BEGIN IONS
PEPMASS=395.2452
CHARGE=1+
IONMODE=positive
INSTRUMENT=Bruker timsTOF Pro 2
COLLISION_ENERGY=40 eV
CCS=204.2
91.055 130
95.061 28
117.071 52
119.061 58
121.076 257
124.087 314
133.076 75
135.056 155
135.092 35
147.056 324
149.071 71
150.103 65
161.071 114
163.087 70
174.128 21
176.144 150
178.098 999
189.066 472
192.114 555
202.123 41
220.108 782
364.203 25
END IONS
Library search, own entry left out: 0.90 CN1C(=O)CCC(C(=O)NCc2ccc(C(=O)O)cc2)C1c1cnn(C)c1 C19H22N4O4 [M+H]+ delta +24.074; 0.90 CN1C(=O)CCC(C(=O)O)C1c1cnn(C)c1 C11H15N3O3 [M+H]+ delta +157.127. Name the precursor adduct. [M+H]+. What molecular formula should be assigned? C23H30N4O2. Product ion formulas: 220.108 C11H14N3O2+, 192.114 C10H14N3O+, 178.098 C9H12N3O+. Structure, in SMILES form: C1(C(=O)N2CCC(Cc3ccccc3)CC2)CCC(=O)N(C)C1c1cnn(C)c1.
